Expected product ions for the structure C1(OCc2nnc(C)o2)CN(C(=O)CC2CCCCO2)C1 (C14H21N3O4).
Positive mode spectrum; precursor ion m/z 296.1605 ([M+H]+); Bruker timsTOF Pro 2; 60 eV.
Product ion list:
BIG PEAKS [> 30 %]: 67.0545 [C5H7+]; 79.0551 [C6H7+]; 85.0654 [C5H9O+]. MID-SIZE PEAKS [5–30 %]: 65.0393 [C5H5+]; 77.0399 [C6H5+]; 81.0705 [C6H9+]; 82.0299 [C4H4NO+]; 83.0500 [C5H7O+]; 98.0479 [C4H6N2O+]; 109.0644 [C7H9O+]; 111.0553 [C5H7N2O+].
CCS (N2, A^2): 169.9
